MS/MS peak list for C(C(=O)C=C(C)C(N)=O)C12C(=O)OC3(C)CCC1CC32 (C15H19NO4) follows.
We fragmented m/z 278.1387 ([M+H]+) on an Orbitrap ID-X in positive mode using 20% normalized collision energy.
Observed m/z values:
#ProductMz	RelativeIntensity
81.070	0.15
105.070	0.17
112.039	0.30
163.039	0.16
166.050	0.14
190.123	0.16
197.097	0.47
199.112	0.13
215.107	1.00
225.092	0.30
232.134	0.51
233.118	0.23
242.118	0.15
243.102	0.70
260.129	0.66
261.113	0.81
